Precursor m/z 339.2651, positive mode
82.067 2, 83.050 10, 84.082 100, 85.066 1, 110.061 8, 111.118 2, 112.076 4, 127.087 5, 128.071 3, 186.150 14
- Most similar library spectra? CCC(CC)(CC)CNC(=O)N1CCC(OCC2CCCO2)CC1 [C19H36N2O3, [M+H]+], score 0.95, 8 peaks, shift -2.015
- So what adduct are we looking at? [M+H]+
- Formulas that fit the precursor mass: C19H34N2O3 (+2.6 ppm), C13H35N6O2P (+5.7 ppm), C19H37ClF2 (+7.8 ppm); 13 CHNOPSFCl formulas within 10 ppm
- Formula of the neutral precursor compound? C19H34N2O3
- Which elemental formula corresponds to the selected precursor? C19H35N2O3+
- Fragment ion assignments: 186.150 C10H20NO2+, 84.082 C5H10N+, 83.050 C5H7O+
- Are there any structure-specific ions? 84.082 = tetrahydropyridinium (piperidine type)
- Annotated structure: C1(CC)CCCCC1NC(=O)N1CCC(OCC2CCOC2)CC1
- Instrument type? Bruker timsTOF Pro 2
- Collision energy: 40 eV
- CCS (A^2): 180.2
